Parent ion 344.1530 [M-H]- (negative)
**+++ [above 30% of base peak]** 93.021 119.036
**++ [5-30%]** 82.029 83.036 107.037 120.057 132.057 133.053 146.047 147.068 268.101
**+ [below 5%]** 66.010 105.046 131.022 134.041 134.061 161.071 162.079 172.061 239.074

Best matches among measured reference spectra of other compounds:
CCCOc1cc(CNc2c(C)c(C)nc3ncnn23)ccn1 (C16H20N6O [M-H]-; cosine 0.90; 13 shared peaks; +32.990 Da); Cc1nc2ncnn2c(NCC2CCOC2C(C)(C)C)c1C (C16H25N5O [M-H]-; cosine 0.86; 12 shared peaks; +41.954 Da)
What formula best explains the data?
C17H20FN5O2
Which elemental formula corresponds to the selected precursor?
C17H19FN5O2-
Interpreted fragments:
268.101 C14H11FN5-, 147.068 C7H7N4-, 146.047 C6H4N5-, 134.061 C8H8NO-, 132.057 C7H6N3-
m/z 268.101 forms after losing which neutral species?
C3H8O2
Name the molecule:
2-({4-[({5,6-dimethyl-[1,2,4]triazolo[1,5-a]pyrimidin-7-yl}amino)methyl]-2-fluorophenyl}methoxy)ethan-1-ol
Annotated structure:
Cc1nc2ncnn2c(NCc2ccc(COCCO)c(F)c2)c1C
MS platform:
Bruker timsTOF Pro 2
Which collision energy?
60 eV
CCS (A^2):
189.1
